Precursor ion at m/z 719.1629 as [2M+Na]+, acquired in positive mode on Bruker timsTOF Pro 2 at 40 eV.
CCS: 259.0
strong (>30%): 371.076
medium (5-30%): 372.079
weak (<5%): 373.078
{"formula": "C18H12N4O4"}
